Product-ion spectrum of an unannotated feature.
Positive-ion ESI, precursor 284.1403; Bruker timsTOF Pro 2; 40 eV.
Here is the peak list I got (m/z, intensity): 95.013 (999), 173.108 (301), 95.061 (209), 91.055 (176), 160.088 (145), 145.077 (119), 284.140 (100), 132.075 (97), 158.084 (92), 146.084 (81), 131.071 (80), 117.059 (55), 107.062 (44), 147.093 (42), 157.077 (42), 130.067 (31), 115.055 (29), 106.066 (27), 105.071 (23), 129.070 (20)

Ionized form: [M+H]+. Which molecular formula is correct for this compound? C16H17N3O2. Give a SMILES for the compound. Cn1nccc1C1=CC2CCC(C1)N2C(=O)c1ccco1.
